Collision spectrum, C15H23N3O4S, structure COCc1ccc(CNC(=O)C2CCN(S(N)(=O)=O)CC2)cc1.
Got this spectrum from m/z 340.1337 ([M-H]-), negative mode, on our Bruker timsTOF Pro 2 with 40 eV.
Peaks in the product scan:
- abundant (above 30% of base peak): 77.965 [NO2S-]	229.135 [C14H17N2O-]	261.162 [C15H21N2O2-]
- less abundant (5-30%): 118.066 [C8H8N-]	259.146 [C15H19N2O2-]
- low abundance (below 5%): 116.050 [C8H6N-]
CCS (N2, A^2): 182.5
